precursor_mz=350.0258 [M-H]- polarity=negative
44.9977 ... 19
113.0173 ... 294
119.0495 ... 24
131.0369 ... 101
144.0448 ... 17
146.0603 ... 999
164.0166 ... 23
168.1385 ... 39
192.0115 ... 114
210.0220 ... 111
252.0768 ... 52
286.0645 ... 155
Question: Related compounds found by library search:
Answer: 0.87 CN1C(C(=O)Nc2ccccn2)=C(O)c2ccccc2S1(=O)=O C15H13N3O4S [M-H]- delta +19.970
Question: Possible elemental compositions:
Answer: C10H6F5N7S (+1.5 ppm), C16H7FN5O2P (+2.7 ppm), C17H9F4NOS (-2.9 ppm), C15H3F2N7O2 (+4.1 ppm), C14H13N3O4S2 (-4.8 ppm); 59 CHNOPSFCl formulas within 5 ppm
Question: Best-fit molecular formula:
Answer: C14H13N3O4S2
Question: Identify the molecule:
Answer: meloxicam
Question: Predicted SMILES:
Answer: Cc1cnc(NC(=O)C2=C(O)c3ccccc3S(=O)(=O)N2C)s1
Question: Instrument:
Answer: Orbitrap ID-X
Question: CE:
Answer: NCE 30
